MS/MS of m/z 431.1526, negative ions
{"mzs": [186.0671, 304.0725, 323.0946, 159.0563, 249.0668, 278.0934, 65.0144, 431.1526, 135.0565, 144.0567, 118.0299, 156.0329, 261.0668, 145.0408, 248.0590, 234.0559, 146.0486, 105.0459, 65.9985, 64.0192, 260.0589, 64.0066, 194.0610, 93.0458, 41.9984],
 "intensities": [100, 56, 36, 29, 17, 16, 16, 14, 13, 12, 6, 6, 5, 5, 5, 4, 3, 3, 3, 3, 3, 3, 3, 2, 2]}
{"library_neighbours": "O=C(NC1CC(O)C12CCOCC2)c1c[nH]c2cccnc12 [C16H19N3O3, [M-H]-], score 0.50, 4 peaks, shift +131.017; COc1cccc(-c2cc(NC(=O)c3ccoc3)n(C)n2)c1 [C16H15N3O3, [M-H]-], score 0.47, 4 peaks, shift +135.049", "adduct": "[M-H]-", "neutral_mass": "432.1598", "candidate_formulas": "C24H21FN4O3 (+0.2 ppm), C16H31ClFN2O6P (+1.5 ppm), C15H27ClF2N4O6 (+2.7 ppm); 102 CHNOPSFCl formulas within 5 ppm", "formula": "C24H21FN4O3", "precursor_ion": "C24H20FN4O3-", "smiles": "COc1ccc(C2C3=C(CCCC3=O)Nc3c(C(=O)Nc4ccc(F)cc4)cnn32)cc1", "name": "N-(4-FLUOROPHENYL)-9-(4-METHOXYPHENYL)-8-OXO-4H,5H,6H,7H,8H,9H-PYRAZOLO[3,2-B]QUINAZOLINE-3-CARBOXAMIDE", "instrument": "Orbitrap ID-X, MSn scans merged into one pseudo-MS2", "collision_energy": "merged NCE 20/40/60"}
